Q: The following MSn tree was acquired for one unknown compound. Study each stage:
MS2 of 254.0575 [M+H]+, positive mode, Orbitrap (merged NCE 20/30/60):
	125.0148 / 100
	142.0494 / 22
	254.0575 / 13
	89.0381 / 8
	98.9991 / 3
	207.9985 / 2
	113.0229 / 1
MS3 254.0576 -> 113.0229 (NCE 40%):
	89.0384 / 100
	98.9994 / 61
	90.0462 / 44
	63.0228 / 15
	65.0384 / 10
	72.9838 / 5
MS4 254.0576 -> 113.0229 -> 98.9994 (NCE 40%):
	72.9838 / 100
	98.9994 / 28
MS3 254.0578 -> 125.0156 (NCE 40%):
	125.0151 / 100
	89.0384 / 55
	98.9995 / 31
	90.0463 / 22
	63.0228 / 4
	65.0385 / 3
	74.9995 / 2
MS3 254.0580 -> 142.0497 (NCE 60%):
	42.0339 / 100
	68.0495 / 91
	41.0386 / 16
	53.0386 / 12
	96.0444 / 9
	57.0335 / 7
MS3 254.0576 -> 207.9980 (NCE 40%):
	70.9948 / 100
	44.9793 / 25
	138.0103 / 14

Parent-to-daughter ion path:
C12H13ClNO3+ -(C7H8ClN)-> C5H5O3+
C12H13ClNO3+ -(C5H7NO3)-> C7H6Cl+
C12H13ClNO3+ -(C6H5Cl)-> C6H8NO3+
{"formula": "C12H12ClNO3", "smiles": "O=C(O)C1CC(=O)N(Cc2ccc(Cl)cc2)C1", "name": "1-(4-chlorobenzyl)-5-oxopyrrolidine-3-carboxylic acid"}
